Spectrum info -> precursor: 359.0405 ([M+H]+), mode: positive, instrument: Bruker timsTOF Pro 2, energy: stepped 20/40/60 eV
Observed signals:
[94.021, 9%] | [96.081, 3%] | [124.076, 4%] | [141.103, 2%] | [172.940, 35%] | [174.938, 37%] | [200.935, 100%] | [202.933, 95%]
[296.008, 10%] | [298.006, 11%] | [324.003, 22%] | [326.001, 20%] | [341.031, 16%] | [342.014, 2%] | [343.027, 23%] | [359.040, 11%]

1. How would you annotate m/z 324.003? C14H12BrFNO2+
2. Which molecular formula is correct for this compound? C14H16BrFN2O3
3. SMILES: NC(=O)CC1(O)CCCN(C(=O)c2cccc(F)c2Br)C1
